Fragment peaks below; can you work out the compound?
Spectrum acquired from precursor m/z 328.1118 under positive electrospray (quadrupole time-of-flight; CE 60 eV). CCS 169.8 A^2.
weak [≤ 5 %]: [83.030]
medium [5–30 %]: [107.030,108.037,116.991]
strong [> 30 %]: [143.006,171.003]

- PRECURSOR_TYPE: [M+H]+
- Monoisotopic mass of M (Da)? 327.1037
- Determine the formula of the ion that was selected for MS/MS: C16H20ClFNO3+
- Dominant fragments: 171.003 C8H5ClFO+; 143.006 C7H5ClF+; 108.037 C7H5F+; 107.030 C7H4F+
- Assignment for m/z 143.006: C7H5ClF+
- The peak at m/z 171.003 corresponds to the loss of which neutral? C8H15NO2
- Formula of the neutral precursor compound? C16H19ClFNO3
- Double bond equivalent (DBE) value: 7
- Please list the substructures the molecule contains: carboxylic acid; amide; benzene ring; piperidine; aryl fluoride; aryl chloride
- Proposed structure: Cc1cc(C(=O)N2CCCC(CCC(=O)O)C2)c(Cl)cc1F
- Putative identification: 3-[1-(2-chloro-4-fluoro-5-methylbenzoyl)piperidin-3-yl]propanoic acid
